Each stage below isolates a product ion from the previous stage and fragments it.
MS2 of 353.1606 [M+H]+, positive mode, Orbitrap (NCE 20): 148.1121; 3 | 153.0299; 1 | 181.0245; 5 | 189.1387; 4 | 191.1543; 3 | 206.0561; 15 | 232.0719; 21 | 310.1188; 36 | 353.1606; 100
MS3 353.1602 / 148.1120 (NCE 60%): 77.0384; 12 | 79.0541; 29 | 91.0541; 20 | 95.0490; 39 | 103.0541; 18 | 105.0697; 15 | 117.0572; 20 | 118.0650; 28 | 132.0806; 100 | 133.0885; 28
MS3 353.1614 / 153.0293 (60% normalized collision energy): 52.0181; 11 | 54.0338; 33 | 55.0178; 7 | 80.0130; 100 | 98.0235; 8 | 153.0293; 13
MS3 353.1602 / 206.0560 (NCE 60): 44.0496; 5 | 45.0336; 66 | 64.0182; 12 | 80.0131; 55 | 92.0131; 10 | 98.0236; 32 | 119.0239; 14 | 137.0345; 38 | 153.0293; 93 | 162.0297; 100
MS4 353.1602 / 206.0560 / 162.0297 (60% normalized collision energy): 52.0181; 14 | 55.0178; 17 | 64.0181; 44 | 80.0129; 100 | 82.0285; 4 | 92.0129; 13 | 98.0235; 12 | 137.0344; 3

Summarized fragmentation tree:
C19H21N4O3+, minus C9H7N3O3 gives C10H14N+
C19H21N4O3+, minus C10H13N gives C9H8N3O3+, minus C2H4O gives C7H4N3O2+
1. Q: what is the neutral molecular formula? C19H20N4O3
2. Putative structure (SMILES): Cc1cccc(N2CCN(C(=O)c3ccc4oc(=O)[nH]c4n3)CC2)c1C
